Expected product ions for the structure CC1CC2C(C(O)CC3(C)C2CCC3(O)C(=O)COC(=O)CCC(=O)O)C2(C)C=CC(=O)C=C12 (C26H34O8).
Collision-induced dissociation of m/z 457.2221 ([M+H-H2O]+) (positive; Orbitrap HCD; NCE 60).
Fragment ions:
large | 101.0229 [C4H5O3+]	121.0644 [C8H9O+]	135.0801 [C9H11O+]	161.0958 [C11H13O+]	185.0960 [C13H13O+]	209.0965 [C15H13O+]	211.1116 [C15H15O+]
